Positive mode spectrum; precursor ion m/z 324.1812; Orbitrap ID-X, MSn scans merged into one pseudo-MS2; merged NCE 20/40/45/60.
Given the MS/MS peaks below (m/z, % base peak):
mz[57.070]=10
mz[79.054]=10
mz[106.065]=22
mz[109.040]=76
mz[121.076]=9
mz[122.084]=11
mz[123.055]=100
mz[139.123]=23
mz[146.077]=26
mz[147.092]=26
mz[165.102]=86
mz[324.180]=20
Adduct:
[M+H]+
What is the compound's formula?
C18H21N5O
Assigned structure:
n1c(C(C)(C)C)c(C(=O)Nc2cccc(-c3cn[nH]c3)c2)cn1C
